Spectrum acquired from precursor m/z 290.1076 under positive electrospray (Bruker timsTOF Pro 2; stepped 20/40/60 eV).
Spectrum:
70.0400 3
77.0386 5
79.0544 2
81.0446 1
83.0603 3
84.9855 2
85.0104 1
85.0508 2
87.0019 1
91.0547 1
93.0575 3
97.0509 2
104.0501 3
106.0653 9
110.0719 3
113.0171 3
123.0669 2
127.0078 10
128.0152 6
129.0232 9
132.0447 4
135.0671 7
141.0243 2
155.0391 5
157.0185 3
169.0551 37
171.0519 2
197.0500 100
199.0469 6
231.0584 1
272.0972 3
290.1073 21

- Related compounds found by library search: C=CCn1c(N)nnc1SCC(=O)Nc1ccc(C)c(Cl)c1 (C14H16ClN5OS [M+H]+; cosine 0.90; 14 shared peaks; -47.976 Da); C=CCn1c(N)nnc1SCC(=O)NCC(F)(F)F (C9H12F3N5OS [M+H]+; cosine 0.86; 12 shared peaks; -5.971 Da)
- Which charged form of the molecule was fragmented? [M+H]+
- Candidate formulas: C13H15N5OS (+2.0 ppm), C10H13F6N3 (-3.6 ppm), C9H15N5O6 (-6.6 ppm); 34 CHNOPSFCl formulas within 10 ppm
- Predicted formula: C13H15N5OS
- Double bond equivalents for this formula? 9
- Identify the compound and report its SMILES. C=CCn1c(N)nnc1SCC(=O)Nc1ccccc1
